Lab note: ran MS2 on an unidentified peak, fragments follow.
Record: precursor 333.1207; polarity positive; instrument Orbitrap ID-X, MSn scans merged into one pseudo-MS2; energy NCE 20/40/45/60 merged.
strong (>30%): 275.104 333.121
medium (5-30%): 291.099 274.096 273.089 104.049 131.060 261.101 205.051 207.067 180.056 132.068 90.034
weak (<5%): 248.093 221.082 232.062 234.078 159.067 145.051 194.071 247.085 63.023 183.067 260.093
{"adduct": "[M+H]+", "formula": "C16H12N8O", "smiles": "Cc1nc2ccc(-n3c(-c4nonc4N)nc4cnccc43)cc2[nH]1"}
